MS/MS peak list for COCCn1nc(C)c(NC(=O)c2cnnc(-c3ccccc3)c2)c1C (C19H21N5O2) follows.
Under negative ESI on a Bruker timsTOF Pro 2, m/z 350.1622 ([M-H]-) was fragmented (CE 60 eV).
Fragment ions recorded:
101.039 (76%)
127.057 (100%)
136.053 (78%)
155.061 (8%) <C10H7N2->
